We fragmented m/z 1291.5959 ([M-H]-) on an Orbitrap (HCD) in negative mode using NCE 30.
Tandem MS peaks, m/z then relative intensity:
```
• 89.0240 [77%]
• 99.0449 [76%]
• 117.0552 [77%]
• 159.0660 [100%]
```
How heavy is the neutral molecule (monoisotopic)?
1292.6037
Proposed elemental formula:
C61H96O29
Top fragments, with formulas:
159.0660 C7H11O4-, 117.0552 C5H9O3-, 99.0449 C5H7O2-, 89.0240 C3H5O3-
Class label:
Lipids and lipid-like molecules > Prenol lipids > Terpene glycosides
Structural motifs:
carboxylic acid, ester, alcohol, glycoside
Output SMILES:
CCC(C)(OC(C)=O)C(=O)OC1C(OC(C)=O)C2(CO)C(CC1(C)C)C1=CCC3C4(C)CCC(OC5OC(C(=O)O)C(O)C(OC6OCC(O)C(OC7OCC(O)C(O)C7O)C6O)C5OC5OC(CO)C(O)C(O)C5O)C(C)(C)C4CCC3(C)C1(C)C(O)C2O
